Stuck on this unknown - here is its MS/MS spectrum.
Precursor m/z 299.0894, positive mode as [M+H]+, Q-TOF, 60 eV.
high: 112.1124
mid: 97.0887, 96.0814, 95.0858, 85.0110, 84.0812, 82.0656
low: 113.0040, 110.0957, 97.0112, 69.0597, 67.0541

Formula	C13H18N2O2S2
Smiles	Cc1csc(S(=O)(=O)N2CCCC(C)(C)C2C#N)c1
